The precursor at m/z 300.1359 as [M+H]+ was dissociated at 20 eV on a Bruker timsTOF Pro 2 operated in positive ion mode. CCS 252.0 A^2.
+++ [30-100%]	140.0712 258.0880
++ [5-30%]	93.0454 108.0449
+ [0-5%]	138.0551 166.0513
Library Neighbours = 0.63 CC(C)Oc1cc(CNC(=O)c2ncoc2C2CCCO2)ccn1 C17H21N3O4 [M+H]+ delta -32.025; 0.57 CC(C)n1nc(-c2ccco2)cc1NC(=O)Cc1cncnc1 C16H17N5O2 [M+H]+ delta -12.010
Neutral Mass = 299.1270
Candidate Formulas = C13H18FN3O4 (+1.6 ppm), C16H17N3O3 (+5.5 ppm), C11H17F4N3O2 (+9.8 ppm); 31 CHNOPSFCl formulas within 10 ppm
Formula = C16H17N3O3
Fragments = 258.0880 C13H12N3O3+, 140.0712 C7H10NO2+, 93.0454 C5H5N2+
Groups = amide, methoxy, nitrile, benzene ring
Smiles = COc1ccc(NC(=O)c2cc(C#N)c[nH]2)cc1OC(C)C
